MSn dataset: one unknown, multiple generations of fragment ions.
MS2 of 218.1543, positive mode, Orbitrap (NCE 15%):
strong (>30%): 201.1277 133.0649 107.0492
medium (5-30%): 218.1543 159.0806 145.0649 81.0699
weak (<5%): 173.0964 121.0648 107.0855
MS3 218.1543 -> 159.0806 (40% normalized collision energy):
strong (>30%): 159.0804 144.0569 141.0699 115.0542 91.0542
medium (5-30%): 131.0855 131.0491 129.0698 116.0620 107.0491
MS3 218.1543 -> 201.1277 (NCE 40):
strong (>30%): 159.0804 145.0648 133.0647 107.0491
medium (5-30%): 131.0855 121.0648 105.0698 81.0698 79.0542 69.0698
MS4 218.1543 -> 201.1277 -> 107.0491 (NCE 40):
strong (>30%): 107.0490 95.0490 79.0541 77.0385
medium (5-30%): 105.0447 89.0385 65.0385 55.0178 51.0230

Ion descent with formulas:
C14H20NO+ -(C3H9N)-> C11H11O+
C14H20NO+ -(H3N)-> C14H17O+ -(C7H10)-> C7H7O+
Q: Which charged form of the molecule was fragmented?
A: [M+H-H2O]+
Q: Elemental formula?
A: C14H21NO2
Q: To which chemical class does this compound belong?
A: Organic oxygen compounds > Organooxygen compounds > Alcohols and polyols
Q: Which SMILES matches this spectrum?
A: NCC(c1ccc(O)cc1)C1(O)CCCCC1
